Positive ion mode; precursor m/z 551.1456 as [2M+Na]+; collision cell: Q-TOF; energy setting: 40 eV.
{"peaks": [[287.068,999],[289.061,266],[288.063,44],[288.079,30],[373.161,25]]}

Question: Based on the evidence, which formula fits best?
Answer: C12H13ClN4O
